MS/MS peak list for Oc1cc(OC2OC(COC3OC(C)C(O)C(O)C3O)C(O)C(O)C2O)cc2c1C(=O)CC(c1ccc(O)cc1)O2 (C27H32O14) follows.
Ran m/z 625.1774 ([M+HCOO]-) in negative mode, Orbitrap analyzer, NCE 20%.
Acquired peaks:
269.0445 5
270.0471 4
271.0573 9
459.1150 3
579.1699 100
